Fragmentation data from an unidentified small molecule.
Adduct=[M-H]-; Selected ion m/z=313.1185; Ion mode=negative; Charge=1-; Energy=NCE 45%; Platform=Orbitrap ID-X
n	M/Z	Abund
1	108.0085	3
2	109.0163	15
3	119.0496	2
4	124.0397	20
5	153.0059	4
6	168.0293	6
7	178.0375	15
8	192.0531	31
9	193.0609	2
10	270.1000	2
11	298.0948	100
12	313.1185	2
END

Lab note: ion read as [M-H]-, so M = 313.1185 + 1.0073 = 314.1258 Da.
24 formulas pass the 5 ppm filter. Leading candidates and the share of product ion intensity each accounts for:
C15H20F2N2OS -2.1 ppm, 80%
C17H18N2O4 -2.8 ppm, 100%
C8H20FN6O4P -3.2 ppm, 95%
C9H20ClFN6O3 -3.7 ppm, 82%
C10H18N8O2S -5.0 ppm, 71%
Most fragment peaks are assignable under C17H18N2O4, so it is kept (-2.8 ppm, RDBE 10).
Fragment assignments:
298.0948 C16H14N2O4-, loss of a methyl radical (CH3)
192.0531 C9H8N2O3-, loss of C8H9O
178.0375 C8H6N2O3-, loss of C9H11O
124.0397 C6H6NO2-, loss of C11H11NO2
109.0163 C5H3NO2-, loss of C12H14NO2
Parts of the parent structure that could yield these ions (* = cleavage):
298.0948 *Oc1c[nH]c(C(=O)N2CCOC(c3ccccc3)C2)cc1=O
124.0397 *c1cc(=O)c(OC)c[nH]1
109.0163 *Oc1c[nH]c(*)cc1=O
Correct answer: COc1c[nH]c(C(=O)N2CCOC(c3ccccc3)C2)cc1=O with formula C17H18N2O4
